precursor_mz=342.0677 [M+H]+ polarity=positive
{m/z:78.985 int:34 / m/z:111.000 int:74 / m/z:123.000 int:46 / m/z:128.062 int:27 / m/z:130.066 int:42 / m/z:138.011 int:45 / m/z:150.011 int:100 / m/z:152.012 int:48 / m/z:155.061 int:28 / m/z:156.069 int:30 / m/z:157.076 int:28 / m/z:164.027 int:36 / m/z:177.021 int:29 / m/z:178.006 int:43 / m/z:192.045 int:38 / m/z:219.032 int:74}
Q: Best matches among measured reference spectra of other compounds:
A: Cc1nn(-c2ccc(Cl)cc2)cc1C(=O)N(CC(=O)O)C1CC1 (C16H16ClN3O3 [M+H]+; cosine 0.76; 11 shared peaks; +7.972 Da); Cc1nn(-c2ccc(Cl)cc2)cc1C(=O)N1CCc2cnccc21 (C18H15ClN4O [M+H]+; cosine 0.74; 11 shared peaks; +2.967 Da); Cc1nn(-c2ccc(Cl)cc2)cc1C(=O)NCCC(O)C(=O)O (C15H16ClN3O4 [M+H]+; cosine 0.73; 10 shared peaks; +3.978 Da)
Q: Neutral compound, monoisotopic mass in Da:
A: 341.0601
Q: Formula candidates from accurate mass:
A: C14H16ClN3O3S (+1.0 ppm), C10H15NO12 (+2.9 ppm), C11H14ClF6NO2 (-3.8 ppm), C9H16ClF4N3O2S (+4.8 ppm), C8H18ClF2N3O5S (-5.7 ppm); 103 CHNOPSFCl formulas within 10 ppm
Q: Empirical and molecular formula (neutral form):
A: C14H16ClN3O3S
Q: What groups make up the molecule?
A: amide, sulfone, benzene ring, pyrazole, aryl chloride
Q: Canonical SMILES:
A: Cc1nn(-c2ccc(Cl)cc2)cc1C(=O)NCCS(C)(=O)=O
Q: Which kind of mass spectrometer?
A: Bruker timsTOF Pro 2
Q: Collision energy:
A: 60 eV
Q: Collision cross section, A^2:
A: 182.3
